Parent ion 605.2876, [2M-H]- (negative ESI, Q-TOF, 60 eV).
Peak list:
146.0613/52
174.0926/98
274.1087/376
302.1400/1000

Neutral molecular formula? C17H21NO4
Can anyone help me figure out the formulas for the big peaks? 302.1400 C17H20NO4-, 274.1087 C15H16NO4-, 174.0926 C11H12NO-, 146.0613 C9H8NO-
Identify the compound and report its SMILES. O=C(O)C1(O)CCN(C(=O)C2(c3ccccc3)CCC2)CC1
